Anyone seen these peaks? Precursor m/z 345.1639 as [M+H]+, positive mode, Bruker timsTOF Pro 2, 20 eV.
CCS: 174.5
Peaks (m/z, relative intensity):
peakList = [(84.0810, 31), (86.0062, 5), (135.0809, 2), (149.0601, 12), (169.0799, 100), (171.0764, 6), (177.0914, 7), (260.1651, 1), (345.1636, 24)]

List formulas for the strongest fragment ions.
177.0914 C11H13O2+, 169.0799 C8H13N2S+, 149.0601 C9H9O2+, 86.0062 C3H4NS+, 84.0810 C5H10N+
What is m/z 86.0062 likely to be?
C3H4NS+
Elemental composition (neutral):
C19H24N2O2S
Which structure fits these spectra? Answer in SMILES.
CCOc1ccccc1CCC(=O)N1CCCCC1c1nccs1
What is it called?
3-(2-ethoxyphenyl)-1-[2-(1,3-thiazol-2-yl)piperidin-1-yl]propan-1-one
